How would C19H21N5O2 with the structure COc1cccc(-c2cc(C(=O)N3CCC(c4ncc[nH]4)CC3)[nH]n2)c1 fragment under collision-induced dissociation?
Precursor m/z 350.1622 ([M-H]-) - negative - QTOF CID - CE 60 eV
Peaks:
intense (over 30%)	150.1041 [C8H12N3-] / 148.0887 [C8H10N3-] / 118.0303
moderate (5 to 30%)	173.0708 [C10H9N2O-] / 158.0486 / 143.0239 / 130.0535 [C8H6N2-] / 121.0775 [C7H9N2-] / 106.0537 [C6H6N2-] / 93.0453 [C5H5N2-]
CCS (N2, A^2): 190.0
